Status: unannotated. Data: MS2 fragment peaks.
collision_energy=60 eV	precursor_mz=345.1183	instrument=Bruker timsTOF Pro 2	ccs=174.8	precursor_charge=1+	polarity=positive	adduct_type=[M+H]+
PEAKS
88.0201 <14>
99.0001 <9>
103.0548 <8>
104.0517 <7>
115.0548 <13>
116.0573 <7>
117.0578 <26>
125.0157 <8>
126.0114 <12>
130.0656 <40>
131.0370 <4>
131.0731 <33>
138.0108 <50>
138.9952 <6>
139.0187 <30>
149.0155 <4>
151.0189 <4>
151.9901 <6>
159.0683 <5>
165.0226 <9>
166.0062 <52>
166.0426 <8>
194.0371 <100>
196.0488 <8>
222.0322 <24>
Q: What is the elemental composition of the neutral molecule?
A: C16H19ClF2N2O2
Q: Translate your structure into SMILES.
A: O=C(c1cc(N2CCCC2=O)ccc1Cl)N(CCC)CC(F)F
